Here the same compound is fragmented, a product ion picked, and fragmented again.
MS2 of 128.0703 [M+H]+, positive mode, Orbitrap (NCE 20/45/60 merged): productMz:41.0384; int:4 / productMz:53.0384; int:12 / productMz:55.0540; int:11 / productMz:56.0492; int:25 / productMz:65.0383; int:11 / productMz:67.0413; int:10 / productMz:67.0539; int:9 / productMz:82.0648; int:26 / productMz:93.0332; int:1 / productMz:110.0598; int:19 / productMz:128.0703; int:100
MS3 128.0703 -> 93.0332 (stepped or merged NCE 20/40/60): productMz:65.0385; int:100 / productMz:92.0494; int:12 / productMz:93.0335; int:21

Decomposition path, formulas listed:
C6H10NO2+ -(H5NO)-> C6H5O+
What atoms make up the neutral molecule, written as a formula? C6H9NO2
State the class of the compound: Organic acids and derivatives > Carboxylic acids and derivatives
2D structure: O=C(O)C12CC(CN1)C2
